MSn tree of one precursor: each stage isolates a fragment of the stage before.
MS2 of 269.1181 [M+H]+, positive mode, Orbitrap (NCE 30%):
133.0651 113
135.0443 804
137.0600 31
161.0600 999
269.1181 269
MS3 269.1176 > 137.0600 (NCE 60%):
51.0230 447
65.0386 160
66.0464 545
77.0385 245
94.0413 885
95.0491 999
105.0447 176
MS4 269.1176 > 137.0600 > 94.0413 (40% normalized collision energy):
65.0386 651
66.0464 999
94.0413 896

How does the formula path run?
C17H17O3+ -(C9H8O)-> C8H9O2+ -(C2H3O)-> C6H6O+
1. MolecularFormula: C17H16O3
2. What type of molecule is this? Chalcones and dihydrochalcones
3. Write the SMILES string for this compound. COc1ccc(C=CC(=O)c2ccc(OC)cc2)cc1
4. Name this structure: 4,4'-Dimethoxychalcone
